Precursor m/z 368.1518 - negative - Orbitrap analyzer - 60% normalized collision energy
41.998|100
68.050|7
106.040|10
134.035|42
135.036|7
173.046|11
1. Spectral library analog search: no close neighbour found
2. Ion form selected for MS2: [M-H]-
3. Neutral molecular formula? C19H20FN5O2
4. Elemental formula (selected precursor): C19H19FN5O2-
5. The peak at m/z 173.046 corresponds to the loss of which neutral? C11H14FNO
6. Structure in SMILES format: Fc1ccc(-c2noc(-c3ccc(NCCN4CCOCC4)nc3)n2)cc1
7. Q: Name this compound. 5-[3-(4-FLUOROPHENYL)-1,2,4-OXADIAZOL-5-YL]-N-[2-(MORPHOLIN-4-YL)ETHYL]PYRIDIN-2-AMINE
